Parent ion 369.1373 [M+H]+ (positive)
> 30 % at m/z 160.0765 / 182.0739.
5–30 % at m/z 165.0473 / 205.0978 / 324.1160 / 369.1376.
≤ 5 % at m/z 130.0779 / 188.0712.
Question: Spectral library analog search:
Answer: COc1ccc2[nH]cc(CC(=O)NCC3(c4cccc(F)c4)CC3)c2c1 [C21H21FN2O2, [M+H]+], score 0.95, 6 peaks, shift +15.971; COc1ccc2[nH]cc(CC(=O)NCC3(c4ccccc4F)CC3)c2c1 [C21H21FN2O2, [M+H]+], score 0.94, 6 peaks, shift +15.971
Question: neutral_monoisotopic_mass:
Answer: 368.1292
Question: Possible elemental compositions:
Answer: C21H21ClN2O2 (+2.4 ppm), C13H25ClF4N2OS (-3.3 ppm), C13H24F4O5S (+5.3 ppm), C21H18F2N2O2 (-9.8 ppm); 102 CHNOPSFCl formulas within 10 ppm
Question: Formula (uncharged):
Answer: C21H21ClN2O2
Question: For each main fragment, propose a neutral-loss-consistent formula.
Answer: 205.0978 C11H13N2O2+; 188.0712 C11H10NO2+; 182.0739 C10H13ClN+; 165.0473 C10H10Cl+; 160.0765 C10H10NO+
Question: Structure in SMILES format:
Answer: COc1ccc2[nH]cc(CC(=O)NCC3(c4cccc(Cl)c4)CC3)c2c1
Question: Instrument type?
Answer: Bruker timsTOF Pro 2
Question: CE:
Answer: 20 eV
Question: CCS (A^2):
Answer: 186.3
